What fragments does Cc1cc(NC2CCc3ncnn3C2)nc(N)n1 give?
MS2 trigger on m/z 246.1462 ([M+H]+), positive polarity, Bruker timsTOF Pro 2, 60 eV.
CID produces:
strong (>30%): 83.061 108.056 [C5H6N3+] 122.072 [C6H8N3+] 125.083 [C5H9N4+] 149.083 [C7H9N4+] 163.098 [C8H11N4+]
medium (5-30%): 67.029 [C3H3N2+] 78.034 [C5H4N+] 81.045 [C4H5N2+] 82.053 95.061 [C5H7N2+] 96.056 [C4H6N3+] 104.050 107.060 [C6H7N2+] 119.061 [C7H7N2+] 120.056 [C6H6N3+] 146.072 [C8H8N3+] 147.080 [C8H9N3+] 160.087 [C9H10N3+] 161.083 [C8H9N4+]
Collision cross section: 161.5
